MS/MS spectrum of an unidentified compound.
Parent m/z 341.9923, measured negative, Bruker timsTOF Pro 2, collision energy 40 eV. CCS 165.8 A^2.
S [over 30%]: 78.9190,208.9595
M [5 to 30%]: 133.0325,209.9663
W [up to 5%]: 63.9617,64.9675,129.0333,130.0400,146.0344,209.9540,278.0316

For [M-H]- the neutral molecule weighs 341.9923 + 1.0073 = 342.9996.
Allowing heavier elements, C12H14BrN3O2S fits at +1.7 ppm (RDBE 7).
Top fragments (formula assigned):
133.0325 C5H9O2S-, loss of C7H4BrN3
78.9190 Br-, loss of C12H13N3O2S; bromide
63.9617 O2S-, loss of C12H13BrN3
Substructures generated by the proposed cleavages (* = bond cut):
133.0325 *S(=O)(=O)CCCC=C
Output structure C=CCCCS(=O)(=O)Nc1ncc2[nH]ccc2c1Br, formula C12H14BrN3O2S.
